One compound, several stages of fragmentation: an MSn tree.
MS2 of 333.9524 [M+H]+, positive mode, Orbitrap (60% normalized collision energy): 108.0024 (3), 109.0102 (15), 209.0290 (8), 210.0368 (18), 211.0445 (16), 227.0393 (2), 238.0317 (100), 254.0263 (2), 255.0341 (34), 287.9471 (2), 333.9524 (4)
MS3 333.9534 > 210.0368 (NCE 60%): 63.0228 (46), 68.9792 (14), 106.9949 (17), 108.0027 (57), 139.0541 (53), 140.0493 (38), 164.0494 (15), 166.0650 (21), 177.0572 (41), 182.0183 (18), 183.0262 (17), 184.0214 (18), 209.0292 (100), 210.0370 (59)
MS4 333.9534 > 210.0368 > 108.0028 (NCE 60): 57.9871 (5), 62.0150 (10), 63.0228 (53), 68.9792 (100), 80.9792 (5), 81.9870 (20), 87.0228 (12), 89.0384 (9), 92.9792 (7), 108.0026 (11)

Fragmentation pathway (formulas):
C14H9BrNO2S+ -(CHBrO2)-> C13H8NS+
1. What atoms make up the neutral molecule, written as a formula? C14H8BrNO2S
2. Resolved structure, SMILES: O=C(O)c1ccc2nc(-c3ccccc3Br)sc2c1
